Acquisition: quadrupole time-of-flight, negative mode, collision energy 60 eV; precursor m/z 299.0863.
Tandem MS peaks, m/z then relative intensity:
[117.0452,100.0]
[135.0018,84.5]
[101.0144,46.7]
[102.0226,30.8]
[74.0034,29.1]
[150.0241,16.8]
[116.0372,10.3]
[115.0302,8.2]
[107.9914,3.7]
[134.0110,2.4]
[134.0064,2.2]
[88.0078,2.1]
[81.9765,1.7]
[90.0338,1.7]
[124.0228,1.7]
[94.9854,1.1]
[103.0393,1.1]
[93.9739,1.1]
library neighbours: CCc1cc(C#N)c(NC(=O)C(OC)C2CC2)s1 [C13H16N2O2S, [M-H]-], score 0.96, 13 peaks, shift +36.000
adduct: [M-H]-
candidate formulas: C16H16N2O2S (+1.1 ppm), C13H15ClF2N4 (-5.8 ppm), C9H19ClFN4O2P (+5.9 ppm), C11H22FO4PS (-8.2 ppm); 48 CHNOPSFCl formulas within 10 ppm
formula: C16H16N2O2S
precursor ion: C16H15N2O2S-
fragments: 150.0241 C7H6N2S-, 135.0018 C6H3N2S-, 107.9914 C5H2NS-
rdbe: 10
smiles: CCc1cc(C#N)c(NC(=O)C(OC)c2ccccc2)s1
name: N-(3-cyano-5-ethylthiophen-2-yl)-2-methoxy-2-phenylacetamide
